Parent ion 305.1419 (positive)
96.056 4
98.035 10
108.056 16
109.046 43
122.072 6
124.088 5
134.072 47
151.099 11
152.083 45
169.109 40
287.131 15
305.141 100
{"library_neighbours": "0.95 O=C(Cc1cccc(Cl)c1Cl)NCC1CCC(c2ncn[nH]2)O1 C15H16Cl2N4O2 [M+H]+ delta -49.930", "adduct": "[M+H]+", "formula": "C15H17FN4O2", "fragments": "287.131 C15H16FN4O+, 122.072 C6H8N3+, 109.046 C7H6F+, 98.035 C3H4N3O+", "diagnostic_ions": "109.046 = fluorobenzyl", "rdbe": "9", "smiles": "O=C(Cc1ccccc1F)NCC1CCC(c2ncn[nH]2)O1", "instrument": "Bruker timsTOF Pro 2", "collision_energy": "20/40/60 eV combined", "ccs": "169.3"}
